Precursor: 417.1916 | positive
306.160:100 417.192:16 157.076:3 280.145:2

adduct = [M+H]+
neutral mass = 416.1848
candidate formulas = C24H24N4O3 (-1.2 ppm), C21H33FO3S2 (-2.9 ppm), C13H26F2N6O7 (+2.9 ppm); 65 CHNOPSFCl formulas within 5 ppm
formula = C24H24N4O3
fragments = 306.160 C19H20N3O+
groups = amide, benzene ring, furan, imidazole
smiles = CCN(C(=O)Cn1c(C(C)NC(=O)c2ccco2)nc2ccccc21)c1ccccc1
instrument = Orbitrap ID-X
collision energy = 30% (normalized)
